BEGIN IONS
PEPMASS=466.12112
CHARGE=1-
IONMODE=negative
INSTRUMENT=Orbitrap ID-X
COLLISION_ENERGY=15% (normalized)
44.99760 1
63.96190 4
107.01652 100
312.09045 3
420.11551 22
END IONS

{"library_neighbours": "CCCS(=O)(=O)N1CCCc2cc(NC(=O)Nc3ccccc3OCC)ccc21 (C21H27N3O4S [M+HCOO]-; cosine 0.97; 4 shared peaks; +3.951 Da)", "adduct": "[M+HCOO]-", "formula": "C20H24ClN3O3S", "smiles": "CCCS(=O)(=O)N1CCCc2cc(NC(=O)NCc3ccc(Cl)cc3)ccc21"}
